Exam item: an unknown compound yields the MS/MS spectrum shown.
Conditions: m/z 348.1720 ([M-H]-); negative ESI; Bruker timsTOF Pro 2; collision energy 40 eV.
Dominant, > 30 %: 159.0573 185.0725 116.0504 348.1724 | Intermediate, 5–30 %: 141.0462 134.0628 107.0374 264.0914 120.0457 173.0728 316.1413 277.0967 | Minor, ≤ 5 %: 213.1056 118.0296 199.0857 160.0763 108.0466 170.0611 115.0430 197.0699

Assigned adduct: [M-H]-. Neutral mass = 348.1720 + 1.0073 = 349.1793 Da.
Exam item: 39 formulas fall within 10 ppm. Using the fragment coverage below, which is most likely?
C21H23N3O2 +0.7 ppm, 98%
C14H23N9S -1.2 ppm, 97%
C16H24ClN7 +3.2 ppm, 98%
C14H20FN9O +5.1 ppm, 97%
No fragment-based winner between C21H23N3O2 and C16H24ClN7; C21H23N3O2 is assigned (+0.7 ppm, RDBE 12).
Going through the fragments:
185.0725 C11H9N2O-, loss of C10H13NO
159.0573 C9H7N2O-, loss of C12H15NO
141.0462 C9H5N2-, loss of C12H17NO2
134.0628 C8H8NO-, loss of C13H14N2O
116.0504 C8H6N-, loss of C13H16N2O2
Note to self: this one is COc1ccccc1N1CCC(NC(=O)c2cccc3cc[nH]c23)CC1, C21H23N3O2.
